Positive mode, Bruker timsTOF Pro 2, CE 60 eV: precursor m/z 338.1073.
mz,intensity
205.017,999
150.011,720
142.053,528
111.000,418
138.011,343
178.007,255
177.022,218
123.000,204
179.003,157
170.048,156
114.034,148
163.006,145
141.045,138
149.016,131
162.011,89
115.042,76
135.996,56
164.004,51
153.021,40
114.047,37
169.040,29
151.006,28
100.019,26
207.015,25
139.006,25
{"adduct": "[M+H]+", "formula": "C16H17ClFN3O2", "smiles": "O=C(c1cnn(-c2ccc(Cl)cc2)c1)N1CCCC(F)(CO)C1"}
